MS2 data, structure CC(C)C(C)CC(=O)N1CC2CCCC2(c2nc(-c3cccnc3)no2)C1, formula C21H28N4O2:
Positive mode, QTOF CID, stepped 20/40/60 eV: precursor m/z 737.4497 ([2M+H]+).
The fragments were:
369.229[100] [C21H29N4O2+]
257.140[44] [C14H17N4O+]
95.086[3] [C7H11+]
110.097[3] [C7H12N+]
138.091[2] [C8H12NO+]
CCS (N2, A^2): 264.9
